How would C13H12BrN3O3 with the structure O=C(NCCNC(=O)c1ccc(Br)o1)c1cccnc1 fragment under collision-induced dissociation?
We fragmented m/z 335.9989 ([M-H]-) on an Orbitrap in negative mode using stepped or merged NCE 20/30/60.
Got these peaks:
> 30 %: 78.9182 [Br-], 41.9980 [CNO-], 335.9978 [C13H11BrN3O3-], 190.0613 [C9H8N3O2-]. ≤ 5 %: 65.0027 [C4HO-], 187.9350 [C5H3BrNO2-].
